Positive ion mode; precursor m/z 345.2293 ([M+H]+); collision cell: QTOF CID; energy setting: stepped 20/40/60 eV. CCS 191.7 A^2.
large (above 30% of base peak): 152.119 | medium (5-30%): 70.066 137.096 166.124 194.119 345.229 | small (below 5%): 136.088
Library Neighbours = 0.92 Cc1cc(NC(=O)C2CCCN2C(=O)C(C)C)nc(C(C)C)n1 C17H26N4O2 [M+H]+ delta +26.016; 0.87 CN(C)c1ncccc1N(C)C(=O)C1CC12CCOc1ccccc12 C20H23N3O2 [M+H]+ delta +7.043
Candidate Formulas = C12H28N10S (+0.3 ppm), C14H31F3N4S (-0.4 ppm), C19H28N4O2 (+2.3 ppm), C9H29FN10OS (-3.0 ppm), C24H28N2 (-9.4 ppm); 22 CHNOPSFCl formulas within 10 ppm
Formula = C19H28N4O2
Smiles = Cc1cc(NC(=O)C2CCCN2C(=O)C2CCCC2)nc(C(C)C)n1
